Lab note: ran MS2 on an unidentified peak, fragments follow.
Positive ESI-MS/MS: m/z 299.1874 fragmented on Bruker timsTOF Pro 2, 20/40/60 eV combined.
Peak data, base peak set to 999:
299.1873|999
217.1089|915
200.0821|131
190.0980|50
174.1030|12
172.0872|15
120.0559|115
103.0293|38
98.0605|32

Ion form [M+H]+; neutral M computed as 299.1874 - 1.0073 = 298.1801.
10 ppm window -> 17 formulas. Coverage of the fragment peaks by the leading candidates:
C9H24ClFN8 +1.6 ppm, 84%
C17H22N4O +2.6 ppm, 100%
C17H30S2 +4.1 ppm, 70%
C10H19FN10 +7.7 ppm, 13%
Top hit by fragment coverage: C17H22N4O [+2.6 ppm, RDBE 9]
Peak-by-peak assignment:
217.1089 C11H13N4O+, loss of C6H10
200.0821 C11H10N3O+, loss of C6H13N
103.0293 C6H3N2+, loss of C11H20N2O
Observed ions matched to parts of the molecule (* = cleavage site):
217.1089 *Nc1ccc(-c2nc(C)c(C)c(=O)[nH]2)cn1
200.0821 *c1ccc(-c2nc(C)c(C)c(=O)[nH]2)cn1
In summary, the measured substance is Cc1nc(-c2ccc(NC3CCCCC3)nc2)[nH]c(=O)c1C, of composition C17H22N4O.
